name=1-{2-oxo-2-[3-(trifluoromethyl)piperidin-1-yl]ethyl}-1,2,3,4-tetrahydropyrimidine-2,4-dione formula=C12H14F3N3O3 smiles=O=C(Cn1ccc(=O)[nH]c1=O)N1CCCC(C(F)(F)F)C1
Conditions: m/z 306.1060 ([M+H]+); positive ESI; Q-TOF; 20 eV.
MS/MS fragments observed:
82.029, 7 (C4H4NO+)
125.035, 50 (C5H5N2O2+)
153.030, 100 (C6H5N2O3+)
154.085, 79 (C6H11F3N+)
263.100, 3
306.106, 15 (C12H15F3N3O3+)
CCS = 159.2
